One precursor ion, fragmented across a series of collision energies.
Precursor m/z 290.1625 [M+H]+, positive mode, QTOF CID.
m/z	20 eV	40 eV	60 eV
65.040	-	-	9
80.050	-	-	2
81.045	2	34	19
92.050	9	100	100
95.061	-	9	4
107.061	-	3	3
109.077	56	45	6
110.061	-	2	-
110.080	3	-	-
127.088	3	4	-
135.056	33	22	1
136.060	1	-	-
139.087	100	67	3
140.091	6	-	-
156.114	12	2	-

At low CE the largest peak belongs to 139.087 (C7H11N2O+); by high CE, 92.050 (C6H6N+) is largest.
{"fragments": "156.114 C7H14N3O+; 139.087 C7H11N2O+; 135.056 C7H7N2O+; 109.077 C6H9N2+; 92.050 C6H6N+; 81.045 C4H5N2+", "formula": "C14H19N5O2", "smiles": "COCCn1cc(CNC(=O)NCc2ccccn2)cn1"}
